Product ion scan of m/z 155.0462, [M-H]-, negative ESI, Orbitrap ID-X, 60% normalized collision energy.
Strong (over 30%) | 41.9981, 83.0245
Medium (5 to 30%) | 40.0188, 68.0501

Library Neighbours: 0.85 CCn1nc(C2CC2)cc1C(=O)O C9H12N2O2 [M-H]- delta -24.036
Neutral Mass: 156.0535
Candidate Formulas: C6H8N2O3 (-0.1 ppm), C4H10F2N2S (+1.3 ppm)
Formula: C6H8N2O3
Smiles: CCn1c(C(=O)O)c[nH]c1=O
